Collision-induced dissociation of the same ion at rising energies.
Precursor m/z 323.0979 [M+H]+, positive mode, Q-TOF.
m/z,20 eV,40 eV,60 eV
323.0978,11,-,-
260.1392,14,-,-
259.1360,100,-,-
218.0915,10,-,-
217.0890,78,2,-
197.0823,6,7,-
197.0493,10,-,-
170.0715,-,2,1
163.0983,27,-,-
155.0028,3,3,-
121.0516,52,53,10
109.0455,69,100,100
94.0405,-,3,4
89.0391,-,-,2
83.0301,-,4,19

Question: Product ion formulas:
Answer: 197.0493 C7H9N4OS+; 109.0455 C7H6F+
Question: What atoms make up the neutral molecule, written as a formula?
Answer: C14H15FN4O2S
Question: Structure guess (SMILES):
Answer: CC(C)n1cc(C#N)c(NS(=O)(=O)Cc2ccccc2F)n1
